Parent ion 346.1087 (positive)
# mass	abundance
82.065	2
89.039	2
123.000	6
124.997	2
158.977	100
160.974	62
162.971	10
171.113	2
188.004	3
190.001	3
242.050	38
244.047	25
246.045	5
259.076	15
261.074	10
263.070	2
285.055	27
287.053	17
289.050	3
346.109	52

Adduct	[M+H]+
Formula	C15H21Cl2N3O2
Fragments	285.055 C13H15Cl2N2O+, 259.076 C12H17Cl2N2+, 242.050 C12H14Cl2N+, 188.004 C8H8Cl2N+, 158.977 C7H5Cl2+, 123.000 C7H4Cl+
Smiles	O=C(NCCO)NC1CCN(Cc2cc(Cl)cc(Cl)c2)CC1
Instrument	Bruker timsTOF Pro 2
Collision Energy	20/40/60 eV combined
Ccs	180.8
